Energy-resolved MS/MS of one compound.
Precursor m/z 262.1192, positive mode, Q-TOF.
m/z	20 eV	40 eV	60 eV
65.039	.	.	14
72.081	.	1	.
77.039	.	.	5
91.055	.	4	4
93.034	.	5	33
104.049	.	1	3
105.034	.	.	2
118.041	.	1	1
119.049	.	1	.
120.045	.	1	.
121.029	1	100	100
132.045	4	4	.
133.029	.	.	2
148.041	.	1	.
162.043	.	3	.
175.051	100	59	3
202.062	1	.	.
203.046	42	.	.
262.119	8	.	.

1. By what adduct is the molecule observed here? [M+H]+
2. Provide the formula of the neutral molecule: C13H15N3O3
3. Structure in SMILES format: CCCNC(=O)COc1ccccc1-c1nnco1
